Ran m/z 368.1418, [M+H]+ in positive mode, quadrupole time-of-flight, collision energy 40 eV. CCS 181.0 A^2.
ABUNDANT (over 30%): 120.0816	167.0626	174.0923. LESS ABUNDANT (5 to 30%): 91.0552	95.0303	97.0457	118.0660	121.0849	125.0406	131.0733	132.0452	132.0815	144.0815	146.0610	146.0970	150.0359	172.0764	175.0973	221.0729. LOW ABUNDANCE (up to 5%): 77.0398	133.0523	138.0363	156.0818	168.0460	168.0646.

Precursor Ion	C20H19FN3O3+
Fragments	167.0626 C8H8FN2O+, 125.0406 C7H6FO+, 95.0303 C6H4F+
Formula	C20H18FN3O3
Rdbe	13
Smiles	Cc1ccc(N2CC(c3nc(COc4cccc(F)c4)no3)CC2=O)cc1
Name	4-{3-[(3-fluorophenoxy)methyl]-1,2,4-oxadiazol-5-yl}-1-(4-methylphenyl)pyrrolidin-2-one
